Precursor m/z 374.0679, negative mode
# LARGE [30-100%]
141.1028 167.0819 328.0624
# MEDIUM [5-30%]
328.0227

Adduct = [M+HCOO]-
Formula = C14H17Cl2N3O2
Smiles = O=C(NNC(=O)C1CCCCC1)Nc1ccc(Cl)c(Cl)c1
Instrument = Orbitrap ID-X
Collision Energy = NCE 20
